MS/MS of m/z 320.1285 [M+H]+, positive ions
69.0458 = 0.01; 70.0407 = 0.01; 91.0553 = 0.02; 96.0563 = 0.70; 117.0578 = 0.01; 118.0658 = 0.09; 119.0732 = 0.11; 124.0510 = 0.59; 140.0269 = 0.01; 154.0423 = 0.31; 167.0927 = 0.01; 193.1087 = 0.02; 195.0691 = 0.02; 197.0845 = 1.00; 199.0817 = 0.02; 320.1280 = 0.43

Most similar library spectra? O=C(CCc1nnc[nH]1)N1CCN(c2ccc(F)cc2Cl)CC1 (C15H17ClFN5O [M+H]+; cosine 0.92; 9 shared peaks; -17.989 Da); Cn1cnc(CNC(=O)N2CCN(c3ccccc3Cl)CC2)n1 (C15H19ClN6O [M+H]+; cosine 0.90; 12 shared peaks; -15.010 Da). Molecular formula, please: C15H18ClN5O. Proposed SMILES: C1CN(c2ccccc2Cl)CCN1C(=O)CCc1nnc[nH]1. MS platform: Bruker timsTOF Pro 2. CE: 20/40/60 eV combined.
